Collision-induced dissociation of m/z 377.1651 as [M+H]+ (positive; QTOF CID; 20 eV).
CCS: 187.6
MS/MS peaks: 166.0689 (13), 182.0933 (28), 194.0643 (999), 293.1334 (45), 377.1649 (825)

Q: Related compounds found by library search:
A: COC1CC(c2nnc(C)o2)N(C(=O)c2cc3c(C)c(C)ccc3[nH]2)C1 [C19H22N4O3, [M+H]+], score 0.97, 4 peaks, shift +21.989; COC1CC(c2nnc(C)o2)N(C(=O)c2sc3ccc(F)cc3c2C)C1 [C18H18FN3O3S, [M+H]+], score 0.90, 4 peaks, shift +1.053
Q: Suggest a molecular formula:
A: C18H24N4O3S
Q: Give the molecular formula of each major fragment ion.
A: 293.1334 C15H21N2O2S+, 194.0643 C10H12NOS+
Q: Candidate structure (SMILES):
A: COC1CC(c2nnc(C)o2)N(C(=O)c2sc(C3CCCC3)nc2C)C1
